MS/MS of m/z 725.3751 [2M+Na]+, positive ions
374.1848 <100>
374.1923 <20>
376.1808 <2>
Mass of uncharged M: 351.1947. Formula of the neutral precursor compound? C21H25N3O2. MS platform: Bruker timsTOF Pro 2. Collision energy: 20 eV.
